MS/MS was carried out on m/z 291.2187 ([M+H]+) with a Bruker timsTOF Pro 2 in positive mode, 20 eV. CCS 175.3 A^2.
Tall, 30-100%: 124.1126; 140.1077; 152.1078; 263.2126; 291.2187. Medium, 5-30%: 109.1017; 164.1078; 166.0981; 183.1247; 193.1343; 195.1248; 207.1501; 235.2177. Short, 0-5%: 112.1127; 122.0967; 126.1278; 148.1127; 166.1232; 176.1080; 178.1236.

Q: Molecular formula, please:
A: C16H26N4O
Q: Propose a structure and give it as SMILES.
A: CC(C)CCn1cc(C(=O)N2CCC3CCCCC32)nn1
